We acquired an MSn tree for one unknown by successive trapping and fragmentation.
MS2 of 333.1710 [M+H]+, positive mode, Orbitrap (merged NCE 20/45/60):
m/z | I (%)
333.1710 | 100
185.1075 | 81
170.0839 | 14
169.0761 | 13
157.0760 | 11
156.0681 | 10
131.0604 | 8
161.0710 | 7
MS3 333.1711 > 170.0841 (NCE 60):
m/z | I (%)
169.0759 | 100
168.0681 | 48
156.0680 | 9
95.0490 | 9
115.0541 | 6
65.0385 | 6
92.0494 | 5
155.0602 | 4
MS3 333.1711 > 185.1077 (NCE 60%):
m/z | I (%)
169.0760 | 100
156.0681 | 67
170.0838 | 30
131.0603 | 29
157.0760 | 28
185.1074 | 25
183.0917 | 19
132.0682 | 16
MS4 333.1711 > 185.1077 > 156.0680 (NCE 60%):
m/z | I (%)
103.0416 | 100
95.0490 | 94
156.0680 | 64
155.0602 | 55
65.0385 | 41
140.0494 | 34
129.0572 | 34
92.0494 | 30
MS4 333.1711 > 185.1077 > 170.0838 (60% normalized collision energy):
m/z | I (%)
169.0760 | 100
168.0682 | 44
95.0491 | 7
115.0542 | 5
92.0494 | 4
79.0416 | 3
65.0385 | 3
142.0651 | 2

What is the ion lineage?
C20H21N4O+ -(C9H11N2O)-> C11H10N2+
C20H21N4O+ -(C8H8N2O)-> C12H13N2+ -(C2H5)-> C10H8N2+
C20H21N4O+ -(C8H8N2O)-> C12H13N2+ -(CH3)-> C11H10N2+
Question: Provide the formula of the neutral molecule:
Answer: C20H20N4O
Question: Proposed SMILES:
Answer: Cc1ccc2oc(N3CCC(c4nc5ccccc5[nH]4)CC3)nc2c1
